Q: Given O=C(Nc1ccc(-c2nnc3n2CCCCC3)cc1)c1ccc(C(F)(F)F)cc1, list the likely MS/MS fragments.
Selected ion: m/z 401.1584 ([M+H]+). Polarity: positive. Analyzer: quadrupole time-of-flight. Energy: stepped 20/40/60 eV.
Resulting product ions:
120.0449:6[C7H6NO+] 145.0262:4[C7H4F3+] 154.0229:5 173.0213:14[C8H4F3O+] 291.0742:7 346.1038:5[C17H13F3N4O+] 381.1518:4[C21H19F2N4O+] 401.1592:100[C21H20F3N4O+]
CCS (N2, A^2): 204.3
